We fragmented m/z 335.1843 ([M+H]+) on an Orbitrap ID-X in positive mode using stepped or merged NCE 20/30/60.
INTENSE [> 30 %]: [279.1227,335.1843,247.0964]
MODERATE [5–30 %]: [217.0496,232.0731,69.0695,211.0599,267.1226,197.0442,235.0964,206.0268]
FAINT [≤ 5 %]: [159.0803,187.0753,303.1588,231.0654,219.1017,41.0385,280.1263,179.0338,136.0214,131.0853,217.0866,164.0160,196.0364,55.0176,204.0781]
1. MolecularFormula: C19H26O5
2. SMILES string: COC(=O)c1c2c(c(OC)c3c1CCC(C)(C)O3)OC(C)(C)CC2
